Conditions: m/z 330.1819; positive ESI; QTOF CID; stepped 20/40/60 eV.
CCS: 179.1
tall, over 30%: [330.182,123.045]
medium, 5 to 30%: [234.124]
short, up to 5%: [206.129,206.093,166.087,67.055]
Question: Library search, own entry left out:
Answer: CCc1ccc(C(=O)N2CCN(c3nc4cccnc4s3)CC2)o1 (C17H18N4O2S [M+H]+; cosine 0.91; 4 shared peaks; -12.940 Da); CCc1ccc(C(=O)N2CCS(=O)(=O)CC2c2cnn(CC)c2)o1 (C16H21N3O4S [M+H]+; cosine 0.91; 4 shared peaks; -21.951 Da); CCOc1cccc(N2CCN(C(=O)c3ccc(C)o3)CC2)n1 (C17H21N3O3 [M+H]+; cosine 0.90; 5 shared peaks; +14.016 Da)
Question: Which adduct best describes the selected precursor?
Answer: [M+H]+
Question: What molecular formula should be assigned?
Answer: C18H23N3O3
Question: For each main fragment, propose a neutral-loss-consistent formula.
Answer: 234.124 C12H16N3O2+; 123.045 C7H7O2+
Question: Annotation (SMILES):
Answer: CCOc1cccc(N2CCN(C(=O)c3oc(C)cc3C)CC2)n1
